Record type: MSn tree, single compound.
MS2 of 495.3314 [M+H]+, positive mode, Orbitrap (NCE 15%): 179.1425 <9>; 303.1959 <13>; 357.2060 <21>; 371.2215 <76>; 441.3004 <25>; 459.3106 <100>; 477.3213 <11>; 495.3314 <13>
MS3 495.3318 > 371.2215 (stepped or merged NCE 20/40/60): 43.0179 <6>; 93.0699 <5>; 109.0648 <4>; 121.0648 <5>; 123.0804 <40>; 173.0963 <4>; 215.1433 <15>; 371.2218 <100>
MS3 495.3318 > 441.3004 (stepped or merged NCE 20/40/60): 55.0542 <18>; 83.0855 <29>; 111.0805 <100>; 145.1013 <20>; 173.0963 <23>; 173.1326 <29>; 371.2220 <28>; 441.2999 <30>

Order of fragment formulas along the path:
C28H47O7+ -(C5H16O3)-> C23H31O4+
C28H47O7+ -(H6O3)-> C28H41O4+
Q: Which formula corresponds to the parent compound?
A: C28H46O7
Q: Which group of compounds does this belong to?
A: Steroids and steroid derivatives / Bile acids, alcohols and derivatives
Q: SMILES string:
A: CC(CC(O)C(C)(O)C1CCC2(O)C3=CC(=O)C4CC(O)C(O)CC4(C)C3CCC12C)C(C)(C)O
Q: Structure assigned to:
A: Makisteron-A
Q: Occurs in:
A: Taxus cuspidata, Rhaponticum carthamoides, Tinospora hainanensis, Tinospora cordifolia and others
